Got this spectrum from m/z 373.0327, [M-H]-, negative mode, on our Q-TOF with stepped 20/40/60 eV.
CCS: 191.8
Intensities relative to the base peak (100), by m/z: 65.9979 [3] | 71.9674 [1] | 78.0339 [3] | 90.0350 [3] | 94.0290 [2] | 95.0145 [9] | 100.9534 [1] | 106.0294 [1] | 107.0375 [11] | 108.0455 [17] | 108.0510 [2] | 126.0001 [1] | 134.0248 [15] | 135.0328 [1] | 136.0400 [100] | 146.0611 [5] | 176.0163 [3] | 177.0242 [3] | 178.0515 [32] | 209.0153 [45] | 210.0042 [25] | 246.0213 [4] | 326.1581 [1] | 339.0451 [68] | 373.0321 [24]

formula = C17H14N2O4S2
precursor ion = C17H13N2O4S2-
smiles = O=C(CSCc1csc(-c2ccco2)n1)Nc1ccc2c(c1)OCO2
name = N-(1,3-dioxaindan-5-yl)-2-({[2-(furan-2-yl)-1,3-thiazol-4-yl]methyl}sulfanyl)acetamide
